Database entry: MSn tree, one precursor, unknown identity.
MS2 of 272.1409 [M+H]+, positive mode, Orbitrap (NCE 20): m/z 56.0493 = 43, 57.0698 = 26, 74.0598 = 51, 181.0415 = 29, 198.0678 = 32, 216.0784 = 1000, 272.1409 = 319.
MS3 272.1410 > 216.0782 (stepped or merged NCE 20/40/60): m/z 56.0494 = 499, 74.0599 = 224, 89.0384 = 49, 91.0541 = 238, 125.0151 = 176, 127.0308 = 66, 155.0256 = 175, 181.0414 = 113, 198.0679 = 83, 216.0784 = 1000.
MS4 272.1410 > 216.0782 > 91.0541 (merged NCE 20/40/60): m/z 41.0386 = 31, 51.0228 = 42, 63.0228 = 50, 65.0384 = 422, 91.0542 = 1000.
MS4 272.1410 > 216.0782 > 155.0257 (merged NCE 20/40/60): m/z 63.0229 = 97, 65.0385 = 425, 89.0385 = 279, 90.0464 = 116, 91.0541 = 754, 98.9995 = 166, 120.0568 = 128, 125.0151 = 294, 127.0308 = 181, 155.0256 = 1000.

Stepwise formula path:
C14H23ClNO2+ -(C4H8)-> C10H15ClNO2+ -(C3H8ClNO2)-> C7H7+
C14H23ClNO2+ -(C4H8)-> C10H15ClNO2+ -(C2H7NO)-> C8H8ClO+
1. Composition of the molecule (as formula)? C14H22ClNO2
2. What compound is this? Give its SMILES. Cc1ccc(Cl)c(OCC(O)CNC(C)(C)C)c1
3. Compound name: Bupranolol
